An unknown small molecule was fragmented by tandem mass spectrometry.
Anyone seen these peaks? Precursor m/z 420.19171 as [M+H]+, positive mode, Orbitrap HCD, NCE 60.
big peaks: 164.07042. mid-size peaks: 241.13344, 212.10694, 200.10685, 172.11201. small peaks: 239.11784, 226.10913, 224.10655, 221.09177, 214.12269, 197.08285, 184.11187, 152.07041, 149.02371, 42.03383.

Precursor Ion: C24H26N3O4+
Fragments: 241.13344 C15H17N2O+, 212.10694 C14H14NO+, 200.10685 C13H14NO+, 172.11201 C12H14N+, 164.07042 C9H10NO2+
Formula: C24H25N3O4
Groups: amide; tertiary amine; benzene ring; pyridine
Smiles: Cc1cc(C)c2[nH]c3c(c(=O)c2c1)CN(CC(=O)Nc1ccc2c(c1)OCCO2)CC3
